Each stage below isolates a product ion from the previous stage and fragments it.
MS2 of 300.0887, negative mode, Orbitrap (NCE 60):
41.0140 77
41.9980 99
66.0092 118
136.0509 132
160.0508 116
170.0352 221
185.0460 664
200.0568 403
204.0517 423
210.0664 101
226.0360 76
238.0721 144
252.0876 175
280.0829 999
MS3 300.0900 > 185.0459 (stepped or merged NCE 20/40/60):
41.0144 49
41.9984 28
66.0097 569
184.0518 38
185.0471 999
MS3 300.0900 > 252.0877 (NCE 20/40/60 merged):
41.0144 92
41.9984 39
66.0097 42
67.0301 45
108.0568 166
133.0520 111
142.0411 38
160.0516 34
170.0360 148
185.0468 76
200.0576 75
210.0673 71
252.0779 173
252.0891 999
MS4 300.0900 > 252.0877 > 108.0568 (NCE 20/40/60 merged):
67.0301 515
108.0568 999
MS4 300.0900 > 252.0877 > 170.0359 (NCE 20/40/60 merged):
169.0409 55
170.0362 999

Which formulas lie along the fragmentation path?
C14H11FN5O2- -(CHFO)-> C13H10N5O-
What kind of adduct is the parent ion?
[M-H]-
Which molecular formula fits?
C14H12FN5O2
Structural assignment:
Cc1nc2nc(NC(=O)c3ccccc3F)[nH]n2c(=O)c1C
